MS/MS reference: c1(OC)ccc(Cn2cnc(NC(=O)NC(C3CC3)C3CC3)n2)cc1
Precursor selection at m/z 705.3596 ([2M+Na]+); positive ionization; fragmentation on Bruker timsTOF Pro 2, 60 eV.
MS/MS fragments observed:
strong (>30%): 364.175 [C18H23N5NaO2+]
medium (5-30%): 227.091 [C10H12N4NaO+] 270.096 [C11H13N5NaO2+]
weak (<5%): 121.066 [C8H9O+]
CCS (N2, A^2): 265.1
